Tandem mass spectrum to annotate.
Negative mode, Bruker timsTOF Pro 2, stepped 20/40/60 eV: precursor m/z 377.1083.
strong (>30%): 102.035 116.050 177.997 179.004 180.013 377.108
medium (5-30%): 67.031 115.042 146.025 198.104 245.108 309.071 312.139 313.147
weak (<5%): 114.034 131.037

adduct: [M-H]-
formula: C20H18N4O2S
smiles: N#Cc1cccc(CS(=O)(=O)N2CC(n3ccnc3)Cc3ccccc32)c1
